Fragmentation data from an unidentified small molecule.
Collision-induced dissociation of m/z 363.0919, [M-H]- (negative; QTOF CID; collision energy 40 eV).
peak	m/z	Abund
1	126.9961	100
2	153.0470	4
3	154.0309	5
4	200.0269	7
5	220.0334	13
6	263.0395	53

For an [M-H]- ion, the uncharged species has mass 363.0919 + 1.0073 = 364.0992 Da.
Elemental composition C18H18ClFN2O3 (+0.5 ppm, RDBE 10), picked from 127 formulas within 10 ppm.
Sub-formulas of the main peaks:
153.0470 C7H6FN2O-, loss of C11H11ClO2
126.9961 C6H4ClO-, loss of C12H13FN2O2
Annotated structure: 5-[2-(4-chlorophenoxy)-3-methylbutanamido]-2-fluorobenzamide (C18H18ClFN2O3), CC(C)C(Oc1ccc(Cl)cc1)C(=O)Nc1ccc(F)c(C(N)=O)c1
